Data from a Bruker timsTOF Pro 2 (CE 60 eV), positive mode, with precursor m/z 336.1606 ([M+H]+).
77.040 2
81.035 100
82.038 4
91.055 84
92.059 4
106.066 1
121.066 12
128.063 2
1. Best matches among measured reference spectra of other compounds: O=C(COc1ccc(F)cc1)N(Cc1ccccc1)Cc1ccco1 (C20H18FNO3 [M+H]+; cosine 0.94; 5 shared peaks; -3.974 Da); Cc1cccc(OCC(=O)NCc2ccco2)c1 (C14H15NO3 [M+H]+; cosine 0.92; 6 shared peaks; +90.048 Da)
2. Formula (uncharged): C21H21NO3
3. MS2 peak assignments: 121.066 C8H9O+; 91.055 C7H7+; 81.035 C5H5O+
4. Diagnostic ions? 91.055 = benzyl/tropylium, 77.040 = phenyl
5. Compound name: N-benzyl-N-[(furan-2-yl)methyl]-2-(3-methoxyphenyl)acetamide
6. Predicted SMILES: c1cccc(CN(Cc2ccco2)C(=O)Cc2cccc(OC)c2)c1
